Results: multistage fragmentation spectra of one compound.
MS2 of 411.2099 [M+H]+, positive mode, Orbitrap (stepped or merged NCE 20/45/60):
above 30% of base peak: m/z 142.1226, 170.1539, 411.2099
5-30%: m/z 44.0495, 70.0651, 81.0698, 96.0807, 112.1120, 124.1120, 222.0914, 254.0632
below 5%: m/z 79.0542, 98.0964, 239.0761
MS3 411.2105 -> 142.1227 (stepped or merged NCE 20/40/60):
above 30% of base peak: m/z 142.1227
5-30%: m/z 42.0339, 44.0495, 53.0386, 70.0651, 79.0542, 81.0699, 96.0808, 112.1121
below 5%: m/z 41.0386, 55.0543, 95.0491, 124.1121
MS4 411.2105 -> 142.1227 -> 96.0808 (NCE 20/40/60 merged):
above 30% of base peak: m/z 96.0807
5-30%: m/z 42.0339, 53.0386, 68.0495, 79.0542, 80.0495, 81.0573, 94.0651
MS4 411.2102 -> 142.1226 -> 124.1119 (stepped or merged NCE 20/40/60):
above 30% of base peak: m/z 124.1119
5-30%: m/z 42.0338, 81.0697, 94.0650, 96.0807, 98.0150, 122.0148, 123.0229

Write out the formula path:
C24H31N2O2S+ -(C16H15NOS)-> C8H16NO+ -(C2H6O)-> C6H10N+
C24H31N2O2S+ -(C16H15NOS)-> C8H16NO+ -(H2O)-> C8H14N+
formula	C24H30N2O2S
smiles	C(CN1CCC(CCO)CC1)CN1c2ccccc2Sc2ccc(C(C)=O)cc21
name	Piperacetazine
